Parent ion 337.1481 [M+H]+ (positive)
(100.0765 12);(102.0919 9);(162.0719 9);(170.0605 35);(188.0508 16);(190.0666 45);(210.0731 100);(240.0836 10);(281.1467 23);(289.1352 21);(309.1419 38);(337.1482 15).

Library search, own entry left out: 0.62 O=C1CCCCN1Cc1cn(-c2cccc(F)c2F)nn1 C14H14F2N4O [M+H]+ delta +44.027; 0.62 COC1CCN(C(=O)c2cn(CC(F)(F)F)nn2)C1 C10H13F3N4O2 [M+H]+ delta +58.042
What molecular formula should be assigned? C16H18F2N4O2
Peak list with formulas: 102.0919 C5H12NO+; 100.0765 C5H10NO+
The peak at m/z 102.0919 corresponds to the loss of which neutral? C11H7F2N3O
Functional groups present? amide, methoxy, benzene ring, pyrrolidine
Identify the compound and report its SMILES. COC1CCN(C(=O)c2cn(CC(F)(F)c3ccccc3)nn2)C1
Instrument: Bruker timsTOF Pro 2
Which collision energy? 20 eV
Collision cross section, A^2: 256.1
